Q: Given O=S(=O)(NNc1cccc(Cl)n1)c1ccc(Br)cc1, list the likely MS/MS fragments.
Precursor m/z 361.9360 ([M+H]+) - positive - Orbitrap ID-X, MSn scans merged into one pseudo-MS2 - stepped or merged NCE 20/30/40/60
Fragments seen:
strong (>30%): 142.016 78.034 113.003 51.023 96.044
medium (5-30%): 143.024
weak (<5%): 82.029 361.935 50.015 67.042 52.018 128.997
